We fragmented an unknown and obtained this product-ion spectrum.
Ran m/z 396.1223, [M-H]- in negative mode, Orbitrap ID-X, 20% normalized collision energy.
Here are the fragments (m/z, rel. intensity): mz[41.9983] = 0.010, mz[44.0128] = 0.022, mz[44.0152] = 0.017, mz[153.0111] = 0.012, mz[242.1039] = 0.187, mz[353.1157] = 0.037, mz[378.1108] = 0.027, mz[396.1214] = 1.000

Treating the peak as [M-H]- leaves a neutral of 396.1223 + 1.0073 = 397.1296 Da.
Elemental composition C20H20ClN5O2 (-2.5 ppm, RDBE 13), picked from 73 formulas within 5 ppm.
Taking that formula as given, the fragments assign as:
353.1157 C19H18ClN4O-, loss of isocyanic acid (CHNO)
242.1039 C12H12N5O-, loss of C8H7ClO
Proposed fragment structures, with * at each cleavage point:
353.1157 *c1cnc(NCCc2ccc(O)c(Cl)c2)nc1NCc1ccccc1
242.1039 *Nc1ncc(C(N)=O)c(NCc2ccccc2)n1
Solution: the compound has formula C20H20ClN5O2 and SMILES NC(=O)c1cnc(NCCc2ccc(O)c(Cl)c2)nc1NCc1ccccc1.
